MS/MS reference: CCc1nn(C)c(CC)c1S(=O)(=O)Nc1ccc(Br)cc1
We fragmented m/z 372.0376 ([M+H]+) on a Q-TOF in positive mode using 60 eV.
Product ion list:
Strong, >30%:
137.108
Medium, 5-30%:
95.060,122.084,123.092,170.968
Weak, <5%:
82.065,108.066,109.076,121.077
Collision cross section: 176.2
